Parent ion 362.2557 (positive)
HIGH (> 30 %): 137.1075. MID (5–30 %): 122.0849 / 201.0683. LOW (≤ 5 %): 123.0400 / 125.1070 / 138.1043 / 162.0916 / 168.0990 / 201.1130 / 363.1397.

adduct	[M+H]+
formula	C19H31N5O2
fragments	162.0916 C10H12NO+, 138.1043 C7H12N3+, 137.1075 C8H13N2+, 125.1070 C7H13N2+, 122.0849 C7H10N2+
smiles	CC(C)c1noc(C(NCc2c[nH]nc2C(C)(C)C)C2CCOCC2)n1
name	[(3-tert-butyl-1H-pyrazol-4-yl)methyl][(oxan-4-yl)[3-(propan-2-yl)-1,2,4-oxadiazol-5-yl]methyl]amine
instrument	Bruker timsTOF Pro 2
collision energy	20 eV
ccs	262.7
